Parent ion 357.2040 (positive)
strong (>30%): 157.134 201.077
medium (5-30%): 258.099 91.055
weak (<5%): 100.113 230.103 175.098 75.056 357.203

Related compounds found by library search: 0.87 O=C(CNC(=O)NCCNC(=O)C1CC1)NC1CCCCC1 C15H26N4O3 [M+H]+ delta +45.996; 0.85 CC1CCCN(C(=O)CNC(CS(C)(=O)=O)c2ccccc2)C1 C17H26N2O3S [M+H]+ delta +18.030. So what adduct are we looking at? [M+H]+. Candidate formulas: C15H33O7P (+0.9 ppm), C18H24N6O2 (+1.8 ppm), C17H34ClFO2S (+4.3 ppm), C10H29ClN10S (-5.2 ppm); 49 CHNOPSFCl formulas within 10 ppm. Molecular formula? C18H24N6O2. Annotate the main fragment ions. 258.099 C12H12N5O2+, 201.077 C10H9N4O+, 157.134 C8H17N2O+. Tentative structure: O=C(CNC(=O)Nc1cn(Cc2ccccc2)nn1)NC1CCCCC1. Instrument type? Bruker timsTOF Pro 2. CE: 20 eV. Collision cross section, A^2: 197.2.
